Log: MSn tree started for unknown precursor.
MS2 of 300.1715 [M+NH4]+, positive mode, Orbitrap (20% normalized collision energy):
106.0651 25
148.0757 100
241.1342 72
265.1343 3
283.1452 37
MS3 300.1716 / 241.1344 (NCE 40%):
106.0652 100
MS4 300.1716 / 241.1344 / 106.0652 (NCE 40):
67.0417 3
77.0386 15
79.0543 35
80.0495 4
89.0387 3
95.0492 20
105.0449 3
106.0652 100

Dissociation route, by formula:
C17H22N3O2+, minus C2H5NO gives C15H17N2O+, minus C8H9NO gives C7H8N+
Formula: C17H18N2O2
Smiles: CC(=O)Nc1ccc(Cc2ccc(NC(C)=O)cc2)cc1
Name: 4',4''-Methylenebis(acetanilide)
